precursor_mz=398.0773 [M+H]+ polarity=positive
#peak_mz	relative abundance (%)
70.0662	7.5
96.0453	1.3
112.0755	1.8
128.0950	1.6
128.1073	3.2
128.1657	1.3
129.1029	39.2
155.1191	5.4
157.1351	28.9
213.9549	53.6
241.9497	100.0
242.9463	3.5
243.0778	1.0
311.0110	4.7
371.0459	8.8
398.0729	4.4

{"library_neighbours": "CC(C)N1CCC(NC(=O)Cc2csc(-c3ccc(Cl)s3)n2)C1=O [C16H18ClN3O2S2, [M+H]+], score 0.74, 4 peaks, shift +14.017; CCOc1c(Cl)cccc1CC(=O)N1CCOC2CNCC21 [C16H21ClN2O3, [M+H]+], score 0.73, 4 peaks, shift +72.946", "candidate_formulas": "C11H15F3N7O2PS (+0.7 ppm), C17H20ClN3O2S2 (+3.7 ppm), C26H11N3S (+6.7 ppm), C11H23Cl2FN3O5P (-9.1 ppm); 201 CHNOPSFCl formulas within 10 ppm", "formula": "C17H20ClN3O2S2", "precursor_ion": "C17H21ClN3O2S2+", "fragments": "241.9497 C9H5ClNOS2+, 213.9549 C8H5ClNS2+, 157.1351 C8H17N2O+, 129.1029 C6H13N2O+, 70.0662 C4H8N+", "rdbe": "9", "groups": "amide, alcohol, tertiary amine, pyrrolidine, thiophene, thiazole, aryl chloride", "smiles": "O=C(Cc1csc(-c2ccc(Cl)s2)n1)N1CCC(N2CCC(O)C2)C1", "instrument": "Bruker timsTOF Pro 2", "collision_energy": "40 eV", "ccs": "260.1"}
